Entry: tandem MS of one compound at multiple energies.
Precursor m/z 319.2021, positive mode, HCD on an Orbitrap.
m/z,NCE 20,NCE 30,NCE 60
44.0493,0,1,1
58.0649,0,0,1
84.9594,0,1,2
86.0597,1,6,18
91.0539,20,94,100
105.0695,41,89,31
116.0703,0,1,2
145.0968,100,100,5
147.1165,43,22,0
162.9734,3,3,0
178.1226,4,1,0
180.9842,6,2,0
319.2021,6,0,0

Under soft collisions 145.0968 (C6H13N2O2+) leads; under hard collisions 91.0539 (C7H7+) leads.
adduct: [M+H]+
fragments: 147.1165 C11H15+, 145.0968 C6H13N2O2+, 105.0695 C8H9+, 91.0539 C7H7+, 86.0597 C4H8NO+
formula: C18H26N2O3
smiles: CNC(=O)C1CN(C(=O)C(Cc2ccccc2)C(C)C)CCO1
